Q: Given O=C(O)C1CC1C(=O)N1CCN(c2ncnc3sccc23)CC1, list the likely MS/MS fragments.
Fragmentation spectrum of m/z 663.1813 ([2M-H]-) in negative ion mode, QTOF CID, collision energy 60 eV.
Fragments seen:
m/z (Th) = 83.0492,110.0605,150.0134,154.0509,176.0286,219.0711
Abundance = 3,38,8,3,20,100
label = C5H7O-,C6H8NO-,C6H4N3S-,C7H8NO3-,C8H6N3S-,C10H11N4S-
